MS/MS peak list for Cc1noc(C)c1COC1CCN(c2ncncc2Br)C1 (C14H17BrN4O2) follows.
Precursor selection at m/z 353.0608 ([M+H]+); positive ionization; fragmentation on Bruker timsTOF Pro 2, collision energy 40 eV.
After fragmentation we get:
BIG PEAKS [>30%]: m/z 68.050 [C4H6N+], 110.061 [C6H8NO+], 244.008 [C8H11BrN3O+]
MID-SIZE PEAKS [5-30%]: m/z 69.034 [C4H5O+], 185.967 [C5H5BrN3+], 215.977 [C6H7BrN3O+], 225.998 [C8H9BrN3+]
SMALL PEAKS [<5%]: m/z 136.087 [C7H10N3+], 146.072 [C8H8N3+], 156.940 [C4H2BrN2+], 158.956 [C4H4BrN2+], 173.967 [C4H5BrN3+], 241.993 [C8H9BrN3O+]
CCS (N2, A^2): 162.8
